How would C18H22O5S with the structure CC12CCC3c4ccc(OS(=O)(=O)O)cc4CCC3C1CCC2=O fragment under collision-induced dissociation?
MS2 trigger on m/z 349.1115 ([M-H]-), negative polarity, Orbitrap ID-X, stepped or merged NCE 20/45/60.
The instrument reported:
strong (>30%): 269.154 [C18H21O2-] 349.110 [C18H21O5S-]
medium (5-30%): 79.957 [O3S-] 145.065 [C10H9O-]
weak (<5%): 80.965 [HO3S-]
